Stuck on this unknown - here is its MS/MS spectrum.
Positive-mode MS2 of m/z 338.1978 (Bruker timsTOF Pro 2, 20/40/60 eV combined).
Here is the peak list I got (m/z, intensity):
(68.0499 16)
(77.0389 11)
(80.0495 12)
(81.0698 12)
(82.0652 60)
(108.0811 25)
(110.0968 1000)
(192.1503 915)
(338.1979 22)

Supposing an [M+H]+ ion, M works out to 338.1978 - 1.0073 = 337.1905 Da.
Elemental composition C19H23N5O (+0.8 ppm, RDBE 11), picked from 23 formulas within 10 ppm.
Working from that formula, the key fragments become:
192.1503 C11H18N3+, loss of C8H6N2O
110.0968 C7H12N+, loss of C12H12N4O
82.0652 C5H8N+, loss of C14H16N4O
Structural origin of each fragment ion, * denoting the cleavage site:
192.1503 *C(C)N1CCCC1Cn1cc(C)cn1
110.0968 *CC1CCCN1C(*)C
82.0652 *CC1CCCN1*
Formula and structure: C19H23N5O; C1CC(Cn2cc(C)cn2)N(C(C)c2nnc(-c3ccccc3)o2)C1
Can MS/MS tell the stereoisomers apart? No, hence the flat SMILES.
